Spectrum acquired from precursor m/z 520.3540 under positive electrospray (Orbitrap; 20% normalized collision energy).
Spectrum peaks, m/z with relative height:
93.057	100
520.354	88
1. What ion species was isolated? [M+H]+
2. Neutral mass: 519.3461
3. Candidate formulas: C19H44F3N9O4 (-0.2 ppm), C25H50F4NO3P (+0.5 ppm), C32H45N3O3 (+1.2 ppm), C30H47F2N3S (+1.6 ppm); 43 CHNOPSFCl formulas within 5 ppm
4. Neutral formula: C32H45N3O3
5. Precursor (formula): C32H46N3O3+
6. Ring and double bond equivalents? 12
